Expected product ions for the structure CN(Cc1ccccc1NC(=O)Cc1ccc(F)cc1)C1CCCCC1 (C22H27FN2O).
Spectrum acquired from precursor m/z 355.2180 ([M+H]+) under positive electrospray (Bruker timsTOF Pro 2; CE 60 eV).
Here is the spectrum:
high (30-100%)	106.0656, 109.0453
mid (5-30%)	77.0387, 79.0545
low (0-5%)	83.0293, 91.0543, 118.0657, 146.0608, 196.0691, 197.0769, 198.0742, 214.1027, 224.0871
Collision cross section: 184.3
